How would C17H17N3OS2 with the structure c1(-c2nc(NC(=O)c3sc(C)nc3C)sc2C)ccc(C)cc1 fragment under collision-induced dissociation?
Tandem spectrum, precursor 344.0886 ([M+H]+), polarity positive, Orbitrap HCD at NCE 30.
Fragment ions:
(140.016 100%) "C6H6NOS+", (344.088 32%) "C17H18N3OS2+", (114.037 27%) "C5H8NS+", (205.080 9%) "C11H13N2S+", (231.059 8%) "C12H11N2OS+", (326.078 7%) "C17H16N3S2+", (112.021 2%) "C5H6NS+"
